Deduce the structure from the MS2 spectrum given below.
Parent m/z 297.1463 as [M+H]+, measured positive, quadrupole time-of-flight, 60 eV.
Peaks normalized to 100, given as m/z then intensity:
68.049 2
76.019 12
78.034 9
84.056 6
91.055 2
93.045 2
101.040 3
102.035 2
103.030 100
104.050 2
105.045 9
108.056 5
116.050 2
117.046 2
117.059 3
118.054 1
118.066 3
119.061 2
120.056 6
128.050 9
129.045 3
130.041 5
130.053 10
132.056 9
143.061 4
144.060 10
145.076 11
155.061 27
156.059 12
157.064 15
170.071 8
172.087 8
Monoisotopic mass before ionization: 296.1386. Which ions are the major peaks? 155.061 C10H7N2+, 103.030 C6H3N2+, 76.019 C5H2N+. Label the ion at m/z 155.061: C10H7N2+. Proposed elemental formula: C15H16N6O. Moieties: amide, aniline nitrogen, nitrile, pyridine, pyrrolidine, pyrazole. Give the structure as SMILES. CC(=O)Nc1ccn(C2CCN(c3ncccc3C#N)C2)n1.
